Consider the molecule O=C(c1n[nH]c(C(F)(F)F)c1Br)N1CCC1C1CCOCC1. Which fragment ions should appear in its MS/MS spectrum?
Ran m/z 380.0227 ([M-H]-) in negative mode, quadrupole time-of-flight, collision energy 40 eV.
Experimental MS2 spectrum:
1) 78.920 = 19% = Br-
2) 117.929 = 37%
3) 133.002 = 2% = C4F3N2-
4) 142.924 = 10% = C3BrN2-
5) 162.004 = 2% = C5HF3N2O-
6) 212.928 = 100% = C4HBrF3N2-
7) 267.934 = 28% = C6H2BrF3N3O-
8) 380.024 = 43% = C13H14BrF3N3O2-
